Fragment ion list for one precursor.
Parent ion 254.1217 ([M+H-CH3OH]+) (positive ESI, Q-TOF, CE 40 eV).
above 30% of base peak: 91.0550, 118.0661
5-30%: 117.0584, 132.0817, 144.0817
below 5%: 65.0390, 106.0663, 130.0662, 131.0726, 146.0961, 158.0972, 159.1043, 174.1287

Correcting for [M+H-CH3OH]+, the parent compound comes out at 254.1217 + 31.0189 = 285.1406 Da.
How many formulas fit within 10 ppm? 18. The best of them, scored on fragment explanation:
C12H17F2N5O +1.8 ppm, 98%
C9H18F3N5O2 -2.2 ppm, 100%
C14H23NO3S +2.7 ppm, 100%
C10H22F2N3O2P -4.0 ppm, 100%
Coverage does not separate C14H23NO3S from C9H18F3N5O2; the formula is C14H23NO3S (+2.7 ppm, RDBE 4).
Explained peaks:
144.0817 C10H10N+, loss of C3H10O2S
132.0817 C9H10N+, loss of C4H10O2S
118.0661 C8H8N+, loss of C5H12O2S
117.0584 C8H7N+, loss of C5H13O2S
91.0550 C7H7+, loss of C6H13NO2S; benzyl/tropylium
With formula C14H23NO3S, the structure that explains the spectrum is CCC(C)(CNc1ccccc1CS(C)(=O)=O)OC.
